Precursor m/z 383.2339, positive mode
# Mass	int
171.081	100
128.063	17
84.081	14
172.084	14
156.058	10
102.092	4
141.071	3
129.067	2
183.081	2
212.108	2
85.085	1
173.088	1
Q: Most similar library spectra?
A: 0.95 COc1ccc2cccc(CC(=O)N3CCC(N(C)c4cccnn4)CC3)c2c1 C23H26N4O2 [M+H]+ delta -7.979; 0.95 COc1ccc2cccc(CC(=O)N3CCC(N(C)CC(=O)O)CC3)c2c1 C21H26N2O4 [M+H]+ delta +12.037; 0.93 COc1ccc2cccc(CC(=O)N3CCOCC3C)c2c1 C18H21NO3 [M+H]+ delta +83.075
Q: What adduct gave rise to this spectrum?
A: [M+H]+
Q: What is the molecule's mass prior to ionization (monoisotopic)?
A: 382.2256
Q: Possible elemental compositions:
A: C23H30N2O3 (+2.6 ppm), C21H27FN6 (-3.9 ppm), C15H35ClN6OS (-4.0 ppm), C18H36F2N2S2 (-5.7 ppm), C16H35FN4OS2 (+7.8 ppm); 46 CHNOPSFCl formulas within 10 ppm
Q: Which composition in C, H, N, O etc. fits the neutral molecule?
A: C23H30N2O3
Q: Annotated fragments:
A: 171.081 C12H11O+, 156.058 C11H8O+, 128.063 C10H8+, 102.092 C5H12NO+, 84.081 C5H10N+
Q: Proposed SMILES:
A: COc1ccc2cccc(CC(=O)N3CCC(N4CCOC(C)C4)CC3)c2c1
Q: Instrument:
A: Bruker timsTOF Pro 2
Q: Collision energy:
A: 60 eV
Q: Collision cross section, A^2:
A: 181.8
